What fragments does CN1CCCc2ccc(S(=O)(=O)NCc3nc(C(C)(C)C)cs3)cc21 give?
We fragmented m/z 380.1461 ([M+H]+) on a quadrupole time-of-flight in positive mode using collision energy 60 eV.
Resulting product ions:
91.0550	41	C7H7+
99.0270	62
113.0425	62
118.0657	38	C8H8N+
130.0658	39	C9H8N+
131.0732	47	C9H9N+
146.0969	100	C10H12N+
154.0683	39	C8H12NS+
